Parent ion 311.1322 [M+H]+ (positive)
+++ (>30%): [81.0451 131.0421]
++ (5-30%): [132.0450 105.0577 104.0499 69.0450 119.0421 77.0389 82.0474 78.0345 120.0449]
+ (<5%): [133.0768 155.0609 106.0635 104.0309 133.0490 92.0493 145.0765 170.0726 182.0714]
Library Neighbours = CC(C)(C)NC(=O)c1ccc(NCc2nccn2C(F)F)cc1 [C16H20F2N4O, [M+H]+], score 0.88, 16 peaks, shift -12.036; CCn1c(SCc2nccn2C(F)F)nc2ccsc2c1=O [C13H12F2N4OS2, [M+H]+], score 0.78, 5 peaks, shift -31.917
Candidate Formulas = C11H17F3N4O3 (-1.1 ppm), C14H16F2N4O2 (+2.6 ppm), C11H23ClN4O2S (+6.1 ppm), C11H20F2N4O2S (-8.3 ppm); 37 CHNOPSFCl formulas within 10 ppm
Formula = C14H16F2N4O2
Name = 4-({[1-(difluoromethyl)-1H-imidazol-2-yl]methyl}amino)-N-methoxy-N-methylbenzamide
Smiles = CON(C)C(=O)c1ccc(NCc2nccn2C(F)F)cc1
Instrument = Bruker timsTOF Pro 2
Collision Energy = 60 eV
Ccs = 172.4
